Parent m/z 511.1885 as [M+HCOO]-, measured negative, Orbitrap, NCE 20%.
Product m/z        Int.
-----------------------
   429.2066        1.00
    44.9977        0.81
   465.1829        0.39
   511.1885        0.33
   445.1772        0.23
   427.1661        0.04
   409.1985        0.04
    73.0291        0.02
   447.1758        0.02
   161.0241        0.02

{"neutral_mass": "466.1922", "formula": "C25H32ClFO5", "fragments": "465.1829 C25H31ClFO5-, 445.1772 C25H30ClO5-, 429.2066 C25H30FO5-, 427.1661 C25H28ClO4-, 44.9977 CHO2-", "neutral_losses": "CH2O2 (formic acid from the adduct) to 465.1829", "class": "Pregnane steroids", "smiles": "CCC(=O)OC1(C(=O)CCl)C(C)CC2C3CCC4=CC(=O)C=CC4(C)C3(F)C(O)CC21C", "name": "Clobetasol propionate"}
